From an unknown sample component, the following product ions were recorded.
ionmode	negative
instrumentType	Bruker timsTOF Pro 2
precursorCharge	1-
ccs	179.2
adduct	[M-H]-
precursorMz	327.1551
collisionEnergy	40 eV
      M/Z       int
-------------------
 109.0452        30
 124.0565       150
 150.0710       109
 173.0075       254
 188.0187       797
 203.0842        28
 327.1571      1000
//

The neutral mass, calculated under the [M-H]- assumption, is 327.1551 + 1.0073 = 328.1624 Da.
Of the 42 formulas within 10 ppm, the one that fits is C16H25FN2O2S (+0.9 ppm, RDBE 5).
My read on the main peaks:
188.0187 C7H7FNO2S-, loss of C9H17N
173.0075 C7H6FO2S-, loss of C9H18N2
109.0452 C7H6F-, loss of C9H18N2O2S
In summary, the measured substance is Cc1cc(S(=O)(=O)NC2CC(C)(C)NC(C)(C)C2)ccc1F, of composition C16H25FN2O2S.
